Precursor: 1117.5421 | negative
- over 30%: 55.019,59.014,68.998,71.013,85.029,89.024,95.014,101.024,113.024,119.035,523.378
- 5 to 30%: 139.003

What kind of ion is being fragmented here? [M-H]-. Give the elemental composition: C54H86O24. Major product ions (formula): 119.035 C4H7O4-; 113.024 C5H5O3-; 101.024 C4H5O3-; 89.024 C3H5O3-; 85.029 C4H5O2-; 71.013 C3H3O2-; 59.014 C2H3O2-; 55.019 C3H3O-. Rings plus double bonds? 12. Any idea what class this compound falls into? Prenol lipids / Terpene glycosides. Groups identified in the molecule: carboxylic acid; ester; alcohol; glycoside. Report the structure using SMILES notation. CC1(C)CCC2(C(=O)OC3OC(CO)C(O)C(O)C3O)CCC3(C)C(=CCC4C5(C)CCC(OC6OC(C(=O)O)C(OC7OC(CO)C(O)C(O)C7O)C(O)C6OC6OC(CO)C(O)C(O)C6O)C(C)(C)C5CCC43C)C2C1. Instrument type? Orbitrap ID-X, MSn scans merged into one pseudo-MS2. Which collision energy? stepped or merged NCE 20/30/40/60.
